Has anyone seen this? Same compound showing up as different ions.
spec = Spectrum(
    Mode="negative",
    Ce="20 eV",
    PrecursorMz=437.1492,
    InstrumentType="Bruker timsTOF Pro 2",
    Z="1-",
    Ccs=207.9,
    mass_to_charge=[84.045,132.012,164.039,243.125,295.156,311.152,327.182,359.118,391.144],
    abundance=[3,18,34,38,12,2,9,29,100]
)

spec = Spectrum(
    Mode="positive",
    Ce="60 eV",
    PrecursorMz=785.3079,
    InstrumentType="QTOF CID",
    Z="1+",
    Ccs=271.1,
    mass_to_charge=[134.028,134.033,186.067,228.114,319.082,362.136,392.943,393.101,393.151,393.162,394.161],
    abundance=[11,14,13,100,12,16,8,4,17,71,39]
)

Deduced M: 392.1510 from 437.1492 as [M+HCOO]-; 392.1503 from 785.3079 as [2M+H]+.
Composition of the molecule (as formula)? C18H24N4O4S. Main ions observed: from the [M+HCOO]- precursor, 391.144 C18H23N4O4S-, 359.118 C17H19N4O3S-, 243.125 C13H15N4O-, 164.039 C5H10NO3S-, 132.012 C4H6NO2S-. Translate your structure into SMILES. COC1CS(=O)(=O)CC1NC(=O)Nc1cnn(-c2ccccc2)c1C(C)C. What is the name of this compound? 3-(4-methoxy-1,1-dioxo-1lambda6-thiolan-3-yl)-1-[1-phenyl-5-(propan-2-yl)-1H-pyrazol-4-yl]urea.
